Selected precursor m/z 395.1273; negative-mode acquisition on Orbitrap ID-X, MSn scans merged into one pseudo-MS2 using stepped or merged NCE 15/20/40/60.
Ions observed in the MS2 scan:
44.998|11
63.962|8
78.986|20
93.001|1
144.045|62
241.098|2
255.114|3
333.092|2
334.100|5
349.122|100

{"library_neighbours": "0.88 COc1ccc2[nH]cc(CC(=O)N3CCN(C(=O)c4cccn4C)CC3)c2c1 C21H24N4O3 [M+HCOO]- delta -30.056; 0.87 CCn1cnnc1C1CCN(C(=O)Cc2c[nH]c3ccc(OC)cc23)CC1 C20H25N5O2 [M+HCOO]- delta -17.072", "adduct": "[M+HCOO]-", "neutral_mass": "350.1300", "formula": "C17H22N2O4S", "groups": "amide; sulfone; methoxy; benzene ring; indole; pyrrolidine", "smiles": "COc1ccc2[nH]cc(CC(=O)N3CCC(CS(C)(=O)=O)C3)c2c1"}
